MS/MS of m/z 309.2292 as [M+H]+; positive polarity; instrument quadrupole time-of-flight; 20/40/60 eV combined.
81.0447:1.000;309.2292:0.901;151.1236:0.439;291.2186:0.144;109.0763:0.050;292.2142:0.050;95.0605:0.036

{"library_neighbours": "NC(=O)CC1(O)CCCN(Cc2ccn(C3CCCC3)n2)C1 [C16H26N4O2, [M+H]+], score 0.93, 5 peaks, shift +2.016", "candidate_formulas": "C9H28N10S (0.0 ppm), C13H29FN4O3 (-1.4 ppm), C16H28N4O2 (+2.3 ppm), C15H33ClN2O2 (-3.7 ppm), C9H25FN10O (+7.3 ppm); 10 CHNOPSFCl formulas within 10 ppm", "formula": "C16H28N4O2", "fragments": "291.2186 C16H27N4O+, 151.1236 C9H15N2+, 81.0447 C4H5N2+", "neutral_losses": "H2O (water) to 291.2186", "rdbe": "5", "smiles": "CCC(CC)n1ccc(CN2CCCC(O)(CC(N)=O)C2)n1"}
